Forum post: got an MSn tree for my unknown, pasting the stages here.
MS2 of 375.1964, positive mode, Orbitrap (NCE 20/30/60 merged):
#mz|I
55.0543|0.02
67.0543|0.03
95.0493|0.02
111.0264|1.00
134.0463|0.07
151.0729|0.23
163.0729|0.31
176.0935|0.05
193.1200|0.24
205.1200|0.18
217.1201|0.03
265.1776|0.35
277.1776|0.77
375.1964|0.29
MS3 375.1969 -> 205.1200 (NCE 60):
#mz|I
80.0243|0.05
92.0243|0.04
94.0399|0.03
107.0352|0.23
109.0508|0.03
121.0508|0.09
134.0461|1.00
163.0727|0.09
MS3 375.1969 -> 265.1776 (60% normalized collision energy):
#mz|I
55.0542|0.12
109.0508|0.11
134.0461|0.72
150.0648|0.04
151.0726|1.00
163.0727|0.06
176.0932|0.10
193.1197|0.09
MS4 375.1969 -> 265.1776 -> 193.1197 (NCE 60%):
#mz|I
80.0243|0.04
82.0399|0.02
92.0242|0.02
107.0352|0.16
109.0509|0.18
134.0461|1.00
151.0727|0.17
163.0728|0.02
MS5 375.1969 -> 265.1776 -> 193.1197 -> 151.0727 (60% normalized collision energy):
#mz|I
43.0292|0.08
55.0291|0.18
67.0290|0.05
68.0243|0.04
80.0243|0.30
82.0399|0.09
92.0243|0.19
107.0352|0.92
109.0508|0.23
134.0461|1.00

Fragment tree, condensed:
C18H27N6OS+ -(C9H14OS)-> C9H13N6+
C18H27N6OS+ -(C6H6S)-> C12H21N6O+ -(C4H8O)-> C8H13N6+ -(C3H6)-> C5H7N6+
{"adduct": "[M+H]+", "formula": "C18H26N6OS", "smiles": "CCCn1cnc2c(NCc3ccc(C)s3)nc(NC(CC)CO)nc21", "name": "GV-58"}
